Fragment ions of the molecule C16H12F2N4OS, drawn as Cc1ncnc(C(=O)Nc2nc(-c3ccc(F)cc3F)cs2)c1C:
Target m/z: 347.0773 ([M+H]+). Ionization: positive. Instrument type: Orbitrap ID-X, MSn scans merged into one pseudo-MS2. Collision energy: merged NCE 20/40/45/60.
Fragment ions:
ion at 347.0770, 100 <C16H13F2N4OS+>
ion at 66.0336, 93
ion at 107.0603, 88 <C6H7N2+>
ion at 53.0385, 39
ion at 80.0492, 21
ion at 109.0759, 12 <C6H9N2+>
ion at 239.0085, 12 <C10H5F2N2OS+>
ion at 127.0352, 4
ion at 329.0666, 2 <C16H11F2N4S+>
